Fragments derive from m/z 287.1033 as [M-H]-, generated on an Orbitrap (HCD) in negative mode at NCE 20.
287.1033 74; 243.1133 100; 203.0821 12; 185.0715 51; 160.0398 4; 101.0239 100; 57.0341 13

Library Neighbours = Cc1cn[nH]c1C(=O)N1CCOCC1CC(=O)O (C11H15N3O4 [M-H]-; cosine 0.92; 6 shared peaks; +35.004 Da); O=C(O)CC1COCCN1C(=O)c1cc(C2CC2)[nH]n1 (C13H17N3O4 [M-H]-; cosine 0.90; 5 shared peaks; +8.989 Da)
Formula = C15H16N2O4
Smiles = O=C(O)CC1COCCN1C(=O)c1cccc2cc[nH]c12
